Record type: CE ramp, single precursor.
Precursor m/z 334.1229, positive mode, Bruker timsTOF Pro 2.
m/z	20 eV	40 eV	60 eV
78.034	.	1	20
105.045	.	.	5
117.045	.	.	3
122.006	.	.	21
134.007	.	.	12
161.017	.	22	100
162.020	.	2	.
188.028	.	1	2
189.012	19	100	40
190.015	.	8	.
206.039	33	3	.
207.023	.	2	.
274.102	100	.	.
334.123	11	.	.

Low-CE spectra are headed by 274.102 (C14H16N3OS+); high-CE spectra are headed by 161.017 (C8H5N2S+).
Q: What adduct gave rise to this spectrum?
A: [M+H]+
Q: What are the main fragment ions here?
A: 274.102 C14H16N3OS+; 206.039 C9H8N3OS+; 189.012 C9H5N2OS+; 161.017 C8H5N2S+; 78.034 C5H4N+
Q: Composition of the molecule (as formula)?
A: C16H19N3O3S
Q: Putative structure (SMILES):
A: CCC(C)C(NC(=O)c1csc(-c2ccccn2)n1)C(=O)OC
Q: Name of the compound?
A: methyl (2S,3S)-3-methyl-2-{[2-(pyridin-2-yl)-1,3-thiazol-4-yl]formamido}pentanoate
